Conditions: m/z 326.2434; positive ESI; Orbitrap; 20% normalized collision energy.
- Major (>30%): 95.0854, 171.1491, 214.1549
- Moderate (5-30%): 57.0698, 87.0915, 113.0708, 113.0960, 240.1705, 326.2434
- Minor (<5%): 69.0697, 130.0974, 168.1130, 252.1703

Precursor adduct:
[M+H]+
What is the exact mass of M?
325.2365
Identify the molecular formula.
C17H31N3O3
Which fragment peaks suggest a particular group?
57.0698 = butyl cation
In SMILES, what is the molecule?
CC1(C)CC(NC(=O)N2CCN(C(=O)C(C)(C)C)CC2)CCO1
